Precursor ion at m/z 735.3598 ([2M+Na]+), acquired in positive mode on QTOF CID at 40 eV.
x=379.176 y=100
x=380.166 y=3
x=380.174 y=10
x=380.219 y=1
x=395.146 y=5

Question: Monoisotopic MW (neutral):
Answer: 356.1848
Question: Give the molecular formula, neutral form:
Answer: C19H24N4O3
Question: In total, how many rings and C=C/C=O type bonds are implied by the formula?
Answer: 10
